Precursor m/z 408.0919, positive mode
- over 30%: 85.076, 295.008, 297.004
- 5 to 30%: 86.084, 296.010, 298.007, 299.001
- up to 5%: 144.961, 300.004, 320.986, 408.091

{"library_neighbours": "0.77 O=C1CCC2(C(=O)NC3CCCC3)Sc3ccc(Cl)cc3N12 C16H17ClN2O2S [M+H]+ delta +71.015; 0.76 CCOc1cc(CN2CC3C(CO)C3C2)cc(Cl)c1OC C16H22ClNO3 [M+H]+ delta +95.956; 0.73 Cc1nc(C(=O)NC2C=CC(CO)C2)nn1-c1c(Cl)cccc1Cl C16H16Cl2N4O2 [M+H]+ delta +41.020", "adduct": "[M+H]+", "neutral_mass": "407.0837", "candidate_formulas": "C14H22ClN5O3S2 (-1.6 ppm), C16H23Cl2N3O3S (+2.2 ppm), C12H18F4N3O6P (-5.7 ppm), C27H15ClFN (-7.6 ppm), C18H18ClN3O6 (-9.3 ppm); 196 CHNOPSFCl formulas within 10 ppm", "formula": "C16H23Cl2N3O3S", "fragments": "295.008 C10H13Cl2N2O2S+, 86.084 C4H10N2+, 85.076 C4H9N2+", "name": "4-(2,5-dichlorobenzenesulfonyl)-N-(pentan-3-yl)piperazine-1-carboxamide", "smiles": "CCC(CC)NC(=O)N1CCN(S(=O)(=O)c2cc(Cl)ccc2Cl)CC1", "instrument": "Bruker timsTOF Pro 2", "collision_energy": "20/40/60 eV combined", "ccs": "189.9"}
